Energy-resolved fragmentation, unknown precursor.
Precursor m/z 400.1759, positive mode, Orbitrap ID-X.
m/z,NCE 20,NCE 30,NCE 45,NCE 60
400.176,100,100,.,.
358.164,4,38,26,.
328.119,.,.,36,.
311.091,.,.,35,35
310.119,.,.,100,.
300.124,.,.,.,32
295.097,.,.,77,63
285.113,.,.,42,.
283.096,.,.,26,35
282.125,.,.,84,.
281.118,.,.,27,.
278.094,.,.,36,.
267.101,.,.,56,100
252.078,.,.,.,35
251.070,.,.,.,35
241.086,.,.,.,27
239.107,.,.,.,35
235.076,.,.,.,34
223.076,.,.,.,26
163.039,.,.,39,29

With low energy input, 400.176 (C22H26NO6+) is the prominent product ion; with high energy input, 267.101 (C17H15O3+) is.
Q: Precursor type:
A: [M+H]+
Q: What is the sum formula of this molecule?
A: C22H25NO6
Q: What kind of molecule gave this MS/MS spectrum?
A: Hydrocarbon derivatives > Tropones
Q: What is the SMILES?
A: COc1cc2c(c(OC)c1OC)-c1ccc(OC)c(=O)cc1C(NC(C)=O)CC2
Q: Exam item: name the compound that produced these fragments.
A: colchicine
